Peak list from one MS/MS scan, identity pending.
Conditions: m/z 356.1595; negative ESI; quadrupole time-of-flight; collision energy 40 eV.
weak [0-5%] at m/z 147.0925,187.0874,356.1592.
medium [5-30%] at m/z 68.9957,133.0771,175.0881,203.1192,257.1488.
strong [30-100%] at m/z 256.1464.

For [M-H]- the neutral molecule weighs 356.1595 + 1.0073 = 357.1668.
Mass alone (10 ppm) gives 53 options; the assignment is C17H22F3N3O2, error +1.0 ppm, RDBE 7.
Taking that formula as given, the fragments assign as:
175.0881 C10H11N2O-, loss of C7H10F3NO
133.0771 C8H9N2-, loss of C9H12F3NO2
68.9957 CF3-, loss of C16H21N3O2
Parts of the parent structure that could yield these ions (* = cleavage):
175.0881 *C(=O)C1CN(c2ccccn2)CC1*
133.0771 *C(C)CN(*)c1ccccn1
68.9957 *C(F)(F)F
Correct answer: CC1CN(c2ccccn2)CC1C(=O)NC1(C(F)(F)F)CCOCC1 with formula C17H22F3N3O2
